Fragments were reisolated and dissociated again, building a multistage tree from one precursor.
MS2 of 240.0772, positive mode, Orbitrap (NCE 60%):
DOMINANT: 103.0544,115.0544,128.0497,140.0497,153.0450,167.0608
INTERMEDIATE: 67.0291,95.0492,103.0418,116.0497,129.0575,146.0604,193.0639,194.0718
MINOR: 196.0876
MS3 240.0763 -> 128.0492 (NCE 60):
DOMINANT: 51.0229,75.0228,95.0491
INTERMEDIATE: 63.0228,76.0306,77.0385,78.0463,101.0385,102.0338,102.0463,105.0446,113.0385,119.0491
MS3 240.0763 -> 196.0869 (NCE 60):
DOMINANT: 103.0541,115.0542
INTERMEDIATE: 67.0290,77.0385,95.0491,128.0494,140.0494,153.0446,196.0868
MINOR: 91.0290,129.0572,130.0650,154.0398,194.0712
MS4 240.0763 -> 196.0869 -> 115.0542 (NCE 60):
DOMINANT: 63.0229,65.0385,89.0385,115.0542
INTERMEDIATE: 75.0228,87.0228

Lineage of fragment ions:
C13H10N3O2+ -(CO2)-> C12H10N3+
1. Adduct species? [M+H]+
2. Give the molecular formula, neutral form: C13H9N3O2
3. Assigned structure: O=C(O)c1cc2nccc(-c3ccccc3)n2n1
